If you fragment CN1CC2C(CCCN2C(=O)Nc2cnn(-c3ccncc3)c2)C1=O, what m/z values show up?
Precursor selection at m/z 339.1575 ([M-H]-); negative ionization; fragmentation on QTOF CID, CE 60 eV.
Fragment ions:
s, over 30% | 103.030,131.049,151.088,153.103,158.036
m, 5 to 30% | 94.031 [C5H4NO-],96.046 [C5H6NO-],130.041,132.058 [C7H6N3-],136.065,138.080,142.041
